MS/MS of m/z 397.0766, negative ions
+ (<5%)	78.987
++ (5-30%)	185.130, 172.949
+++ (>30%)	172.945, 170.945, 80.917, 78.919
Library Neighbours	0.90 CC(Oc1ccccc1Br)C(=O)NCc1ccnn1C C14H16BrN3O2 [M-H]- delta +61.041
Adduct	[M-H]-
Neutral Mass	398.0841
Formula	C17H23BrN2O4
Precursor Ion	C17H22BrN2O4-
Smiles	CN(CC(=O)O)C1CCCN(C(=O)COc2cccc(Br)c2)CC1
Instrument	Bruker timsTOF Pro 2
Collision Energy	60 eV
Ccs	185.8
